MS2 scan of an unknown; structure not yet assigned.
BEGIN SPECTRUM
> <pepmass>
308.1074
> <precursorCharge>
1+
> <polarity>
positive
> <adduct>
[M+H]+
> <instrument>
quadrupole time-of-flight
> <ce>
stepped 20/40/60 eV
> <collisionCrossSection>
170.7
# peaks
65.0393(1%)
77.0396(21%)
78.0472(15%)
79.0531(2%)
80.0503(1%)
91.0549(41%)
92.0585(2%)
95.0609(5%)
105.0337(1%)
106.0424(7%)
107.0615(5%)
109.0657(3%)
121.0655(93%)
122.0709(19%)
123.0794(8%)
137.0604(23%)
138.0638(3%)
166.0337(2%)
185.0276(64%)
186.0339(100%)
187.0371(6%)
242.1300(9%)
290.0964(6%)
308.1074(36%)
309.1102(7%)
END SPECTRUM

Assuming [M+H]+, subtracting the adduct gives 308.1074 - 1.0073 = 307.1001 Da for the neutral.
Elemental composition C14H17N3O3S (+3.5 ppm, RDBE 8), picked from 49 formulas within 10 ppm.
How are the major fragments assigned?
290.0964 C14H16N3O2S+, loss of water (H2O)
185.0276 C8H9O3S+, loss of C6H9N3
123.0794 C8H11O+, loss of C6H7N3O2S
121.0655 C8H9O+, loss of C6H9N3O2S
91.0549 C7H7+, loss of C7H11N3O3S
78.0472 C6H6+, loss of C8H12N3O3S
77.0396 C6H5+, loss of C8H13N3O3S; phenyl
Portions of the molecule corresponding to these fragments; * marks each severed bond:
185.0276 *S(=O)(=O)c1ccc(OC)cc1C
123.0794 *c1ccc(OC)cc1C
121.0655 *c1ccc(OC)cc1C
91.0549 *c1ccc(*)c(C)c1
Formula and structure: C14H17N3O3S; COc1ccc(S(=O)(=O)NCc2nccc(C)n2)c(C)c1
